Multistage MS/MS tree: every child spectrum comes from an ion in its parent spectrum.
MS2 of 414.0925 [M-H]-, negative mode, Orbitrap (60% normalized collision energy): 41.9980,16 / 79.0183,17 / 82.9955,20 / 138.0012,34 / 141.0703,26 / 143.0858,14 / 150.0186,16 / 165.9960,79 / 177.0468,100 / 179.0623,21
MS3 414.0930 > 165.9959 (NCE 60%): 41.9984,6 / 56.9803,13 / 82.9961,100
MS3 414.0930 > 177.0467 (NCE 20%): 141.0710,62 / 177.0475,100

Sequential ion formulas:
C22H21ClNO3S- -(C15H17ClO)-> C7H4NO2S-
C22H21ClNO3S- -(C11H11NO3S)-> C11H10Cl-
1. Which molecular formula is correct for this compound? C22H22ClNO3S
2. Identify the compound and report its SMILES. O=C(NCC(O)(c1ccsc1)c1ccco1)C1(c2ccc(Cl)cc2)CCCC1
